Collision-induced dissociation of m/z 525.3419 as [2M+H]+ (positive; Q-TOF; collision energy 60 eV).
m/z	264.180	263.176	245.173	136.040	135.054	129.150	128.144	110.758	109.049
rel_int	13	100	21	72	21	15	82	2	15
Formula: C15H22N2O2
Rdbe: 6
Smiles: C1CCCN(C(=O)c2cncc(C)c2O)C(CC)C1
